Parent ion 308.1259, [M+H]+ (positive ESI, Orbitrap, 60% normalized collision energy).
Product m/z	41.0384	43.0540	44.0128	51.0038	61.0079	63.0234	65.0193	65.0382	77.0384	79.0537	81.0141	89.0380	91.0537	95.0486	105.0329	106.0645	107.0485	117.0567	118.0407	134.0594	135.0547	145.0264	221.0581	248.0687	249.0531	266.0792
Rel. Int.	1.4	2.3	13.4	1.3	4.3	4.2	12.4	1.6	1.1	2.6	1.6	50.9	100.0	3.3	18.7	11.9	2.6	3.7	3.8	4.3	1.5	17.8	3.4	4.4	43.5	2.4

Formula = C14H17F4NO2
Groups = amide, benzene ring
Smiles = O(Cc1ccc(C(=O)NC(C)C)cc1)CC(F)(F)C(F)F
Name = N-isopropyl-4-[(2,2,3,3-tetrafluoropropoxy)methyl]benzamide
